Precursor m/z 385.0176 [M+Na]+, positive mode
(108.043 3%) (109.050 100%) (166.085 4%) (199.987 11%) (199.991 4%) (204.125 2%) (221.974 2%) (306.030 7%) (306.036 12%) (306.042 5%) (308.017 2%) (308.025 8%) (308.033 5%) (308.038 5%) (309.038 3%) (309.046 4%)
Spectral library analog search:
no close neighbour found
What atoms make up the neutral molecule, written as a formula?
C13H19BrN2O3S
Write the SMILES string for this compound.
Cc1cc(N(CC(=O)NC(C)C)S(C)(=O)=O)ccc1Br
Instrument:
Bruker timsTOF Pro 2
Which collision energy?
40 eV
Collision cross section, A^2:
183.7
